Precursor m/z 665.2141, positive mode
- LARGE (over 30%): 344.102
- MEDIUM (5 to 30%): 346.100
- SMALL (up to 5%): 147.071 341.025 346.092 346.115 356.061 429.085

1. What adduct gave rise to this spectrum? [2M+Na]+
2. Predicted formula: C13H18F3N3OS
3. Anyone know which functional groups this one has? urea; thiazole; trifluoromethyl
4. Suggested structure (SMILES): O=C(NCCc1nc(C(F)(F)F)cs1)N1CCCCCC1
5. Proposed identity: N-{2-[4-(trifluoromethyl)-1,3-thiazol-2-yl]ethyl}azepane-1-carboxamide
6. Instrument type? Bruker timsTOF Pro 2
7. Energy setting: 20/40/60 eV combined
8. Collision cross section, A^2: 234.8
